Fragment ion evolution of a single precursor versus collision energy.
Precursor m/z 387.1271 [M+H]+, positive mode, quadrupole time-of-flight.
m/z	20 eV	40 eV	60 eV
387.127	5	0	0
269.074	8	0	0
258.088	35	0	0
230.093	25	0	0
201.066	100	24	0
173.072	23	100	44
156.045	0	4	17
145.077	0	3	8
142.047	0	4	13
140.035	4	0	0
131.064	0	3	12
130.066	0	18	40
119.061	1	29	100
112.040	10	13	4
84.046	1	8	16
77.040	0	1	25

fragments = 258.088 C13H12N3O3+, 230.093 C12H12N3O2+, 201.066 C11H9N2O2+, 142.047 C7H6F2N+, 84.046 C4H6NO+
formula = C19H16F2N4O3
smiles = O=C(CCc1nc(-c2ccccc2)no1)NCC(=O)Nc1ccc(F)c(F)c1
name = N-{[(3,4-difluorophenyl)carbamoyl]methyl}-3-(3-phenyl-1,2,4-oxadiazol-5-yl)propanamide
